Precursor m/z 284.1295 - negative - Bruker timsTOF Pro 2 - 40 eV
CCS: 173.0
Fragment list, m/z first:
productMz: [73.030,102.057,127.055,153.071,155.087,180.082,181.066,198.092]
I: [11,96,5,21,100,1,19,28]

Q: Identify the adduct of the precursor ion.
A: [M-H]-
Q: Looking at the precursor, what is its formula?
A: C17H18NO3-
Q: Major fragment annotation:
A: 198.092 C13H12NO-; 155.087 C12H11-; 102.057 C4H8NO2-
Q: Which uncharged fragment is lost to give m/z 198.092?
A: C4H6O2
Q: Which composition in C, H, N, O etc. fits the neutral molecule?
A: C17H19NO3
Q: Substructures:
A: carboxylic acid; amide; benzene ring
Q: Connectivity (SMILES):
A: CC(CNC(=O)CCc1ccc2ccccc2c1)C(=O)O
